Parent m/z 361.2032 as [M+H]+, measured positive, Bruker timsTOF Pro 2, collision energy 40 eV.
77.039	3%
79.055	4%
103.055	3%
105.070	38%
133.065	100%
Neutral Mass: 360.1950
Candidate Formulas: C22H24N4O (+2.5 ppm), C17H30FN2O3P (-5.2 ppm), C20H34Cl2O (-7.6 ppm); 49 CHNOPSFCl formulas within 10 ppm
Formula: C22H24N4O
Fragments: 133.065 C9H9O+, 105.070 C8H9+, 103.055 C8H7+, 79.055 C6H7+, 77.039 C6H5+
Groups: amide; benzene ring; piperidine
Smiles: Cc1cc(C)cc(C(=O)N2CCC(c3nc(-c4ccccc4)n[nH]3)CC2)c1
